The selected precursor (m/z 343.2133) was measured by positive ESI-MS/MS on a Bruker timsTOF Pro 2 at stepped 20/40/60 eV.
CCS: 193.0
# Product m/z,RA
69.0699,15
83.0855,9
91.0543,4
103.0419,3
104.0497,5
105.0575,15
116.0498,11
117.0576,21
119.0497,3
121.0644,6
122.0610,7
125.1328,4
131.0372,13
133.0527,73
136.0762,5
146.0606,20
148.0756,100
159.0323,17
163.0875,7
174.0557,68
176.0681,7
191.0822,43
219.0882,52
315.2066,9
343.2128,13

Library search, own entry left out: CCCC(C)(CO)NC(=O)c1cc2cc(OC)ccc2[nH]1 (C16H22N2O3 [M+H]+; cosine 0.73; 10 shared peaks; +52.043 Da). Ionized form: [M+H]+. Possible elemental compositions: C19H26N4O2 (+1.3 ppm), C17H31N2O3P (-3.5 ppm), C16H32F2O3S (+5.8 ppm), C13H31ClN4O4 (+7.7 ppm); 34 CHNOPSFCl formulas within 10 ppm. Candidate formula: C19H26N4O2. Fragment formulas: 219.0882 C10H11N4O2+; 133.0527 C6H5N4+; 131.0372 C6H3N4+; 105.0575 C7H7N+; 69.0699 C5H9+. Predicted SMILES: COc1ccc(-n2cc(C(=O)NC3CCC(C)(C)CC3C)nn2)cc1.
